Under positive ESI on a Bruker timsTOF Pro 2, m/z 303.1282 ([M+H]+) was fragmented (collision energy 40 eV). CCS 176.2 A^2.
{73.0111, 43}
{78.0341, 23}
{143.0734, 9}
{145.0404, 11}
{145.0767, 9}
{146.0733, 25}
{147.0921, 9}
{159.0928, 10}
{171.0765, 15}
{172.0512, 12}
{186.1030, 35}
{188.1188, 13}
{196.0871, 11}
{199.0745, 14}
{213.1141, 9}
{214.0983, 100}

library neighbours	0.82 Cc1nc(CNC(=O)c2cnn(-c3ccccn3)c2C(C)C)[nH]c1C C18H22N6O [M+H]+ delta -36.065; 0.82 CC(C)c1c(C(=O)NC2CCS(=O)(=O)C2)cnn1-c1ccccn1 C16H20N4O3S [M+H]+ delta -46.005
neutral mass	302.1201
formula	C15H18N4OS
name	5-(propan-2-yl)-1-(pyridin-2-yl)-N-(thietan-3-yl)-1H-pyrazole-4-carboxamide
smiles	n1cc(C(=O)NC2CSC2)c(C(C)C)n1-c1ccccn1
